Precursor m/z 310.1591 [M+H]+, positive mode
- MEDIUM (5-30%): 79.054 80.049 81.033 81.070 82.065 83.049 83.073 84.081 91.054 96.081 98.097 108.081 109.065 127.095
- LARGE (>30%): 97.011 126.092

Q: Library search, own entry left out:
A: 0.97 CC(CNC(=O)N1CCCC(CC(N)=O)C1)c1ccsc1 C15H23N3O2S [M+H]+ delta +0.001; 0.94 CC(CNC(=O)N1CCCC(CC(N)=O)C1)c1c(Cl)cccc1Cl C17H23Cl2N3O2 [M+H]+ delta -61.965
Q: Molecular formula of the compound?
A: C15H23N3O2S
Q: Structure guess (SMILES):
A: CC(Cc1ccsc1)NC(=O)N1CCCC(CC(N)=O)C1
Q: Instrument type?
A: Bruker timsTOF Pro 2
Q: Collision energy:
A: 60 eV
Q: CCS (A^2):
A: 166.3
